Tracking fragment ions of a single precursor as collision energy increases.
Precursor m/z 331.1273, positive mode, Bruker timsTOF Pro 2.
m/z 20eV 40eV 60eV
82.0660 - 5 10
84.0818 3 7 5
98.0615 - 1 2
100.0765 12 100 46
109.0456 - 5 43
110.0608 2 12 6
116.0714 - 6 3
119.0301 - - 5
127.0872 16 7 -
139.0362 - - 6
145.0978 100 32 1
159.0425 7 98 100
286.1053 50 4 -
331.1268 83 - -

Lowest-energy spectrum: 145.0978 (C6H13N2O2+) on top. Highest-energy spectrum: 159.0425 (C8H6F3+) on top.
- Which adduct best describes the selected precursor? [M+H]+
- What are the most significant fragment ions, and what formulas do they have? 286.1053 C14H15F3NO2+, 159.0425 C8H6F3+, 145.0978 C6H13N2O2+, 127.0872 C6H11N2O+, 100.0765 C5H10NO+, 82.0660 C5H8N+
- Chemical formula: C15H17F3N2O3
- Structure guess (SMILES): NC(=O)C1(O)CCCN(C(=O)Cc2ccc(C(F)(F)F)cc2)C1
